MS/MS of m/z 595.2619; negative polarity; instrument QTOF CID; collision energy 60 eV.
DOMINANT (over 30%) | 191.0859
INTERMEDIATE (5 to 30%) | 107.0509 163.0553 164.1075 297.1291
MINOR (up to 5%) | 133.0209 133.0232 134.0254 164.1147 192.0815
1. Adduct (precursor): [2M-H]-
2. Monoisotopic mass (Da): 298.1351
3. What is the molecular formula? C14H22N2O3S
4. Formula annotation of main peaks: 191.0859 C7H15N2O2S-; 164.1075 C10H14NO-; 107.0509 C7H7O-
5. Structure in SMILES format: CCN(C)S(=O)(=O)N(Cc1cccc(O)c1)CC1CC1
